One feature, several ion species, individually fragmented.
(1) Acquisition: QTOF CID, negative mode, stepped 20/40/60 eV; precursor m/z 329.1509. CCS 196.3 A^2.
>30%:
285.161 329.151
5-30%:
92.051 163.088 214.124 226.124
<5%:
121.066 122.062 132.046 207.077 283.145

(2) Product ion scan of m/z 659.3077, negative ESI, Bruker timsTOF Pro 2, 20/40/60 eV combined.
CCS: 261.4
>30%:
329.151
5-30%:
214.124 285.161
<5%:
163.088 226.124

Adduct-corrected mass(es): 330.1582 from 329.1509 as [M-H]-; 330.1575 from 659.3077 as [2M-H]-.
Q: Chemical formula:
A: C18H22N2O4
Q: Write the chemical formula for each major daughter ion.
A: from the [M-H]- precursor, 285.161 C17H21N2O2-, 226.124 C15H16NO-, 214.124 C14H16NO-, 163.088 C9H11N2O-, 92.051 C6H6N-
Q: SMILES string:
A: CC(NC(=O)c1ccc(NC(=O)CC2=CCCCC2)cc1)C(=O)O
Q: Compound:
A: 2-({4-[2-(cyclohex-1-en-1-yl)acetamido]phenyl}formamido)propanoic acid
